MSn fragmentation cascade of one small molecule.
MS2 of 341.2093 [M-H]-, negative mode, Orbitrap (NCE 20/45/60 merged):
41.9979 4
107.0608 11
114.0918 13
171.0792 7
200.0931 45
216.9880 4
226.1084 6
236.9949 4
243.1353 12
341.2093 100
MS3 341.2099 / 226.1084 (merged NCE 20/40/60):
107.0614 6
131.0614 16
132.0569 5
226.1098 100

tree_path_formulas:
C18H25N6O-, minus C6H13NO gives C12H12N5-
formula: C18H26N6O
smiles: CCC(CC)C(=O)NCCNc1ccc(Nc2cccc(C)n2)nn1
